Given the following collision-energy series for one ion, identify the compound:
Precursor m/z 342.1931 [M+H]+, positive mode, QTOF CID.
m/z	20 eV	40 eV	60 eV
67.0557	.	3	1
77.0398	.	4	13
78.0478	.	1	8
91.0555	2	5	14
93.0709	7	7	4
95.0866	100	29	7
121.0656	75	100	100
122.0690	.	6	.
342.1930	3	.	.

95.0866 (C7H11+) rules the low-energy spectrum, and 121.0656 (C8H9O+) rules the high-energy one.
formula	C18H23N5O2
smiles	COc1ccc(Cn2cnc(NC(=O)NC(C3CC3)C3CC3)n2)cc1
name	3-(dicyclopropylmethyl)-1-{1-[(4-methoxyphenyl)methyl]-1H-1,2,4-triazol-3-yl}urea
